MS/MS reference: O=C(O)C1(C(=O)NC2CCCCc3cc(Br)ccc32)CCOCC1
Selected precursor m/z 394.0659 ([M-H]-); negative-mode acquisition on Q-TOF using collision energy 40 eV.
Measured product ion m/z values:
352.073 5
350.080 6 C17H21BrNO2-
128.072 100 C6H10NO2-
98.062 13 C5H8NO-
78.919 18 Br-
CCS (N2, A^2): 189.0
